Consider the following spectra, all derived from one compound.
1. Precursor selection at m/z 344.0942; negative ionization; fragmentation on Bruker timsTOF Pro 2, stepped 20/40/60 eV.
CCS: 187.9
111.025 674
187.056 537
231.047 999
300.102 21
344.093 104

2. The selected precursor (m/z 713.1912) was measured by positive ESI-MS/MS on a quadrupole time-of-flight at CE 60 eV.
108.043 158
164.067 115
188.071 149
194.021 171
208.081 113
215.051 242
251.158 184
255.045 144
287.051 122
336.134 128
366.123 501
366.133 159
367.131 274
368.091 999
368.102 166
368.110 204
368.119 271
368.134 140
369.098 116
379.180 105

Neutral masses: 345.1015 from 344.0942 as [M-H]-; 345.1010 from 713.1912 as [2M+Na]+.
Based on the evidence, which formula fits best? C18H16FNO5. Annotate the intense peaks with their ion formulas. from the [2M+Na]+ precursor, 368.091 C18H16FNNaO5+; 255.045 C15H8FO3+; 194.021 C10H5NNaO2+; 188.071 C11H10NO2+; 108.043 C4H7NNaO+. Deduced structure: O=C(O)C1COCCN1C(=O)c1ccc(Oc2cccc(F)c2)cc1.
